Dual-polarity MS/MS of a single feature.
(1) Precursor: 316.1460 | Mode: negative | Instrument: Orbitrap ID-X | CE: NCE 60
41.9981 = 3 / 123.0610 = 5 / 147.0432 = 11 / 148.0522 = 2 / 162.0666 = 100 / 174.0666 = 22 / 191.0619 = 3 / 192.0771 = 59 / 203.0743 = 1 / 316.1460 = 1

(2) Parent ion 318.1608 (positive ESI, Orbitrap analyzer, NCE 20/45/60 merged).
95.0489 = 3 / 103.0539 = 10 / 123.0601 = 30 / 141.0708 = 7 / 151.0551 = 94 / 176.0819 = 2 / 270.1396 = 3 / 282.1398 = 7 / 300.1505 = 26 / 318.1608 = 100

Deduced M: 317.1533 from 316.1460 as [M-H]-, 317.1535 from 318.1608 as [M+H]+.
- Molecular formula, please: C17H20FN3O2
- Identify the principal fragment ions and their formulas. from the [M+H]+ precursor, 300.1505 C17H19FN3O+; 282.1398 C17H17FN3+; 151.0551 C9H8FO+; 123.0601 C8H8F+; 103.0539 C8H7+
- SMILES: Cc1cc(C(=O)Nc2cc(C3CCOCC3)[nH]n2)cc(C)c1F
